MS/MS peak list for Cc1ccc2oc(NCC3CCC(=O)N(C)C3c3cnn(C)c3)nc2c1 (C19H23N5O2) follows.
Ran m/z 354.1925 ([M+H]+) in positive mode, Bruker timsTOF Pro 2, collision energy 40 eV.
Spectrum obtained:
Ion m/z | intensity
---: | ---:
94.0658 | 3
95.0609 | 5
106.0662 | 2
121.0769 | 36
133.0767 | 100
135.0923 | 5
147.0927 | 11
149.1081 | 12
161.0715 | 72
163.0872 | 21
175.0873 | 19
194.1293 | 30
206.1294 | 14
